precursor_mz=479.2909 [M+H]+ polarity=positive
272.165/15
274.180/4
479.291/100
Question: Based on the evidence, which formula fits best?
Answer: C29H38N2O4
Question: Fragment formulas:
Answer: 274.180 C17H24NO2+, 272.165 C17H22NO2+
Question: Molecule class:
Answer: Alkaloids and derivatives / Emetine alkaloids
Question: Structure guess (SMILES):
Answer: C12CC(CC3=NCCc4cc(OC)c(OC)cc43)C(CC)CN1CCc1cc(OC)c(OC)cc12
Question: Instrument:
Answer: Orbitrap ID-X
Question: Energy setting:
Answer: 20% (normalized)
